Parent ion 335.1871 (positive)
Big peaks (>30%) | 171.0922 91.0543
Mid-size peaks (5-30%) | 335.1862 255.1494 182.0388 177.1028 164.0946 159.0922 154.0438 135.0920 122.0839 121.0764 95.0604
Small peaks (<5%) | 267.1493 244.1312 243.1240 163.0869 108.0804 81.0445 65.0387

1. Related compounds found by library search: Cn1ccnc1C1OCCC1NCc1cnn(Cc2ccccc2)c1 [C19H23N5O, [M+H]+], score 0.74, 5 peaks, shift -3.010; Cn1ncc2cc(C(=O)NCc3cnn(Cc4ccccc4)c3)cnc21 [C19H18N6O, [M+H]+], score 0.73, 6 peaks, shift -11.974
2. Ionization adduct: [M+H]+
3. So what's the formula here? C20H22N4O
4. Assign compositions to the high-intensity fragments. 177.1028 C10H13N2O+, 171.0922 C11H11N2+, 159.0922 C10H11N2+, 135.0920 C8H11N2+, 91.0543 C7H7+
5. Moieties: amide, aniline nitrogen, benzene ring, pyrazole
6. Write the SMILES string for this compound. c1cccc(Cn2cc(CNc3ccc(C)c(NC(C)=O)c3)cn2)c1
7. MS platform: Bruker timsTOF Pro 2
8. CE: 20/40/60 eV combined
9. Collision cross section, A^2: 182.2
